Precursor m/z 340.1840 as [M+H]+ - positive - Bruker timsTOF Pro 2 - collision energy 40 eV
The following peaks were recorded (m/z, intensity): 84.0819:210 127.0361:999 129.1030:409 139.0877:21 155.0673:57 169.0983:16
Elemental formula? C17H23F2N3O2. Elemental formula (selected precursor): C17H24F2N3O2+. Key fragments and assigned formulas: 129.1030 C6H13N2O+, 127.0361 C7H5F2+, 84.0819 C5H10N+. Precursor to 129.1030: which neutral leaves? C11H11F2NO. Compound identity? 2-{[1-(2,4-difluorophenyl)propyl]amino}-N-(2-oxoazepan-3-yl)acetamide. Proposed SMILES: CCC(NCC(=O)NC1CCCCNC1=O)c1ccc(F)cc1F.
